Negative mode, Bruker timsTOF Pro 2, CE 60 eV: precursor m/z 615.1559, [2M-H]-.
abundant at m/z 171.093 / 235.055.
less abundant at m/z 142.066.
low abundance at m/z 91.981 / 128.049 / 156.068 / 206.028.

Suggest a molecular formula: C14H16N2O4S. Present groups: carboxylic acid; sulfonamide; benzene ring; pyridine. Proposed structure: Cc1ccc2cccnc2c1S(=O)(=O)N(C)CCC(=O)O.
